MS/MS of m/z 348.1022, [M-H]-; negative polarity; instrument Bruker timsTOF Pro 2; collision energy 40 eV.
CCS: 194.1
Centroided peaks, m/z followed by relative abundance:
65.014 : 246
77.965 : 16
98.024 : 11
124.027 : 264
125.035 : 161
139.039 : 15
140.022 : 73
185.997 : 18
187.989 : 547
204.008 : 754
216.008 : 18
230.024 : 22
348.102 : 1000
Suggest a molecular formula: C16H19N3O4S
Record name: methyl 5-[(3-phenylpiperidin-1-yl)sulfonyl]-1H-pyrazole-3-carboxylate
Structure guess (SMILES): COC(=O)c1cc(S(=O)(=O)N2CCCC(c3ccccc3)C2)[nH]n1
